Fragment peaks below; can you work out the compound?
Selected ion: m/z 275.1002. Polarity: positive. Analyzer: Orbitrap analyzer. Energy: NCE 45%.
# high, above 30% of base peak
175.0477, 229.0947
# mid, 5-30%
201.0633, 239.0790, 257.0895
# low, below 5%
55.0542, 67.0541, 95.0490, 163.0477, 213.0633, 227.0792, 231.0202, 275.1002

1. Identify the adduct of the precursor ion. [M+H]+
2. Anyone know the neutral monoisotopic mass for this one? 274.0929
3. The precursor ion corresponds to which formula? C12H14F3N2O2+
4. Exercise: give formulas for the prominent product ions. 257.0895 C12H12F3N2O+; 229.0947 C11H12F3N2+; 175.0477 C7H6F3N2+
5. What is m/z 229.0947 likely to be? C11H12F3N2+
6. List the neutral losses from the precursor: H2O (water) to 257.0895; CH2O2 (formic acid (or H2O + CO)) to 229.0947
7. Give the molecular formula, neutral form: C12H13F3N2O2
8. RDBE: 6
9. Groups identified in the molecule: carboxylic acid; pyridine; piperidine; trifluoromethyl
10. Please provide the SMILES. O=C(O)C1CCN(c2ccc(C(F)(F)F)cn2)CC1
